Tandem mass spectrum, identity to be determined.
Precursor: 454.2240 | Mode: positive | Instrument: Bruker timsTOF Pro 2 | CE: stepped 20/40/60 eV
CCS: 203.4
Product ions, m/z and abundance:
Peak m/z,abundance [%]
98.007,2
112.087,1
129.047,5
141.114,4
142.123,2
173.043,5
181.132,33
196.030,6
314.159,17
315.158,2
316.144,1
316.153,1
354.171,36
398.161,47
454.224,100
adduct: [M+Na]+
neutral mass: 431.2344
precursor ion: C19H31F2N5NaO4+
fragments: 398.161 C15H23F2N5NaO4+; 354.171 C14H23F2N5NaO2+; 181.132 C8H18N2NaO+; 173.043 C6H6N4NaO+
neutral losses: C4H8 (butene) to 398.161, C5H8O2 (C5H8O2 (Boc group as isobutene + CO2)) to 354.171
formula: C19H31F2N5O4
rdbe: 6
groups: methoxy, urea, carbamate, piperidine, pyrazole
smiles: COCC1(CNC(=O)Nc2cn(C)nc2C(F)F)CCN(C(=O)OC(C)(C)C)CC1
